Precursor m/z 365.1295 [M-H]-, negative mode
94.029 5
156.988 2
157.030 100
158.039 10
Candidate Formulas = C16H22N4O4S (+1.6 ppm), C11H17F3N8O3 (-2.2 ppm), C19H18F4N2O (+3.4 ppm), C13H20F2N4O6 (+4.6 ppm), C15H25F2N2O2PS (+6.9 ppm); 93 CHNOPSFCl formulas within 10 ppm
Formula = C16H22N4O4S
Name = N-(3,4-dimethoxyphenyl)-2-[(5-hydroxy-4-propyl-4H-1,2,4-triazol-3-yl)sulfanyl]propanamide
Smiles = CCCn1c(O)nnc1SC(C)C(=O)Nc1ccc(OC)c(OC)c1
Instrument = Bruker timsTOF Pro 2
Collision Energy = 60 eV
Ccs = 204.2
